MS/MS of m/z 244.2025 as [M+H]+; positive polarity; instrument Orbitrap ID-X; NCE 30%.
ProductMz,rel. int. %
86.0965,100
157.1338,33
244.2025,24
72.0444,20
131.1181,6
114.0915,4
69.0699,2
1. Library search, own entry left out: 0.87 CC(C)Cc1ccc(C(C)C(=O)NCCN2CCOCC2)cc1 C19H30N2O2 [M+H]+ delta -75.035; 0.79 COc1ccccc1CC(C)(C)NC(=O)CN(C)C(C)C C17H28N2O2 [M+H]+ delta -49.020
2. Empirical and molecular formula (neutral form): C12H25N3O2
3. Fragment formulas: 157.1338 C8H17N2O+, 131.1181 C6H15N2O+, 114.0915 C6H12NO+, 86.0965 C5H12N+, 72.0444 C3H6NO+
4. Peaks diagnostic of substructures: 86.0965 = leucine/isoleucine immonium
5. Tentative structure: CCC(C)C(N)C(=O)NCCN1CCOCC1
6. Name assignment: (2S,3S)-2-Amino-3-methyl-N-(2-morpholinoethyl)pentanamide
